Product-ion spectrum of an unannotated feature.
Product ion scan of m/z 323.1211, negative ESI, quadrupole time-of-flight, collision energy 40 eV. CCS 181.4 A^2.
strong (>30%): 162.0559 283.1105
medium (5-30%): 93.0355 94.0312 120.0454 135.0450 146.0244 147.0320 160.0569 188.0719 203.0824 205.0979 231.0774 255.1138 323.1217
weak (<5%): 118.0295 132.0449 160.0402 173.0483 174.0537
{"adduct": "[M-H]-", "formula": "C16H18F2N2O3", "smiles": "O=C(c1cccc(O)c1)N1CCN(C(=O)C2CC2C(F)F)CC1"}
